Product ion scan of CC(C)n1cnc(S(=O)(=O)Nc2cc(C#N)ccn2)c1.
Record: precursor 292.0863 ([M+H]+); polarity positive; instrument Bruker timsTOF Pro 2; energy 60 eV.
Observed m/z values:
strong (>30%): 87.0021 [C2H3N2S+] 103.0299 [C6H3N2+] 109.0766 [C6H9N2+] 120.0563 [C6H6N3+] 130.9917 [C3H3N2O2S+]
medium (5-30%): 80.0508 [C5H6N+] 81.0586 93.0455 [C5H5N2+]
